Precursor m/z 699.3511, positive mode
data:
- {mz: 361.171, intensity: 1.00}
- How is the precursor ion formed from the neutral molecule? [2M+Na]+
- Mass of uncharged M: 338.1817
- MolecularFormula: C15H25F3N2O3
- Determine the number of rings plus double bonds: 3
- Instrument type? Bruker timsTOF Pro 2
- Which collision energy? 20/40/60 eV combined
- CCS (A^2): 247.1
